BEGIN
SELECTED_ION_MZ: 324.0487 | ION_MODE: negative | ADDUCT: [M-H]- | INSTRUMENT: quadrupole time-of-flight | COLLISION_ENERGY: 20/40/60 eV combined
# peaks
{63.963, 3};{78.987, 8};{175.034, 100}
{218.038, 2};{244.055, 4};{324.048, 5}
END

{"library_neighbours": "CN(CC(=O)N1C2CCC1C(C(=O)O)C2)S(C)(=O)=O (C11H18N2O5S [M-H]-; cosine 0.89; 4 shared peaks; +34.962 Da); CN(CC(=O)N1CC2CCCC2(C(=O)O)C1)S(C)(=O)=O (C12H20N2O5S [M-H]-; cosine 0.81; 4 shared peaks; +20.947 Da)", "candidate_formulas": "C13H15N3O3S2 (+1.5 ppm), C9H19F3NO2PS2 (+4.0 ppm), C11H12FN7S2 (-6.1 ppm); 81 CHNOPSFCl formulas within 10 ppm", "formula": "C13H15N3O3S2", "fragments": "244.055 C12H10N3OS-; 175.034 C9H7N2S-; 78.987 CH3O2S-; 63.963 O2S-", "smiles": "CS(=O)(=O)CCNC(=O)Nc1cc(-c2ccccc2)ns1", "name": "3-(2-methanesulfonylethyl)-1-(3-phenyl-1,2-thiazol-5-yl)urea"}
